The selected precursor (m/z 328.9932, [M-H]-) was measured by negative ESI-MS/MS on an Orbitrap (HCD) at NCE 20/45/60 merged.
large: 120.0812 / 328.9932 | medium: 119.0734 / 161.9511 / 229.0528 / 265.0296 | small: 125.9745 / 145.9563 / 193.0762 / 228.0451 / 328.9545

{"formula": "C13H12Cl2N2O2S", "name": "5,6-dichloro-N-(3,5-dimethylphenyl)-3-pyridinesulfonamide", "smiles": "Cc1cc(C)cc(NS(=O)(=O)c2cnc(Cl)c(Cl)c2)c1"}
